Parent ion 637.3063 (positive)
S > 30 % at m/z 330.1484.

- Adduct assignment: [2M+Na]+
- Composition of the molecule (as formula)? C17H22FNO3
- Instrument: Bruker timsTOF Pro 2
- Energy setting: stepped 20/40/60 eV
- CCS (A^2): 242.7
